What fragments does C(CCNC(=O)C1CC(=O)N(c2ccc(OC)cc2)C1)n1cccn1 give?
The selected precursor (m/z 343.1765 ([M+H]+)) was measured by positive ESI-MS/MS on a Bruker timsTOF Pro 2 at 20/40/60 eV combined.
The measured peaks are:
77.039 | 0.02 "C6H5+"
81.045 | 0.04 "C4H5N2+"
84.045 | 0.02 "C4H6NO+"
93.058 | 0.04 "C6H7N+"
94.042 | 0.02
108.058 | 0.10
109.077 | 0.28 "C6H9N2+"
112.040 | 0.05 "C5H6NO2+"
121.053 | 0.11
136.076 | 1.00 "C8H10NO+"
140.071 | 0.33 "C7H10NO2+"
208.109 | 0.11 "C10H14N3O2+"
275.139 | 0.02 "C15H19N2O3+"
343.177 | 0.44 "C18H23N4O3+"
Ion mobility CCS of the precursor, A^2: 174.3
